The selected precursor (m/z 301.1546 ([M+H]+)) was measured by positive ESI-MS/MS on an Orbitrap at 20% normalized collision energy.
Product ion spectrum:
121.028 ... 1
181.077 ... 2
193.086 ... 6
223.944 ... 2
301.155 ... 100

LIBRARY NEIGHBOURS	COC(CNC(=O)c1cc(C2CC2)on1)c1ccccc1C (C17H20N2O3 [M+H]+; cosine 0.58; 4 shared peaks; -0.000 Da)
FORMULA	C17H20N2O3
PRECURSOR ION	C17H21N2O3+
FRAGMENTS	193.086 C11H13O3+
RDBE	9
SMILES	CCOCCOc1ccc(C(=O)NCc2cccnc2)cc1
NAME	4-(2-ethoxyethoxy)-N-(pyridin-3-ylmethyl)benzamide
